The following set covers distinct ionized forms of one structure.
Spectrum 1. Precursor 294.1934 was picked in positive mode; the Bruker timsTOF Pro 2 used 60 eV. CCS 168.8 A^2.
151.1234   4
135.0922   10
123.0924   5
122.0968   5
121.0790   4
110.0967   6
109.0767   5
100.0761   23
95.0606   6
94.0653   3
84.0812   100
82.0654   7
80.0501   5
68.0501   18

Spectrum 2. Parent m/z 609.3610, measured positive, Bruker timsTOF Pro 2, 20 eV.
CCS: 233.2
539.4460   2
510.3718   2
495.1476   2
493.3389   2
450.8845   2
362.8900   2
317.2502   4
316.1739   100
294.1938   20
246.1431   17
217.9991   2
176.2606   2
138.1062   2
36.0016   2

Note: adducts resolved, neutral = 293.1861 from 294.1934 as [M+H]+, 293.1859 from 609.3610 as [2M+Na]+.
{"formula": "C14H23N5O2", "fragments": "from the [2M+Na]+ precursor, 316.1739 C14H23N5NaO2+", "smiles": "Cn1cc(CN2CCCCC2C(=O)N2CCOCC2)nn1", "name": "4-{1-[(1-methyl-1H-1,2,3-triazol-4-yl)methyl]piperidine-2-carbonyl}morpholine"}
